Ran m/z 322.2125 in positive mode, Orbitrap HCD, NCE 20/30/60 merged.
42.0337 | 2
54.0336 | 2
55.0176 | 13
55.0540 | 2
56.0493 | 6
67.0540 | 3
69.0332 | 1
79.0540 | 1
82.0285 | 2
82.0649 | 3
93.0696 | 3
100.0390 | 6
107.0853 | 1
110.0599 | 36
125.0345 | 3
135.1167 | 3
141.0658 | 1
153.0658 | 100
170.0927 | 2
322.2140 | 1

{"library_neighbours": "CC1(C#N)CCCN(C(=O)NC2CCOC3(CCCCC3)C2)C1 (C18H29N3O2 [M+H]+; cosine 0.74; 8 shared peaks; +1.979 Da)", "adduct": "[M+H]+", "formula": "C17H27N3O3", "precursor_ion": "C17H28N3O3+", "fragments": "153.0658 C7H9N2O2+; 110.0599 C6H8NO+; 55.0176 C3H3O+", "rdbe": "6", "groups": "amide, pyrimidine", "smiles": "C(=O)(CCCC1CCCCC1)NCc1cn(CC)c(=O)[nH]c1=O"}
